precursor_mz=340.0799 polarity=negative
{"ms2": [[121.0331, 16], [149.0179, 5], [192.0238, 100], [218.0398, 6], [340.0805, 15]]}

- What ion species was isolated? [M-H]-
- Monoisotopic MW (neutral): 341.0868
- Which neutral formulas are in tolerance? C14H19N3O3S2 (+1.2 ppm), C8H16ClF4N5O3 (-1.8 ppm), C10H19ClF3NO6 (+5.5 ppm); 80 CHNOPSFCl formulas within 10 ppm
- Give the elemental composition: C14H19N3O3S2
- Give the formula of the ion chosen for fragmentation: C14H18N3O3S2-
- Rings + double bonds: 7
- Which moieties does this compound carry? amide, sulfone, thiophene, pyrazole
- Which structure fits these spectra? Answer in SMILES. CC(C)(C)S(=O)(=O)CCNC(=O)c1cc(-c2cccs2)n[nH]1
- MS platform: Bruker timsTOF Pro 2
- CE: 20 eV
- Collision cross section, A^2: 184.3
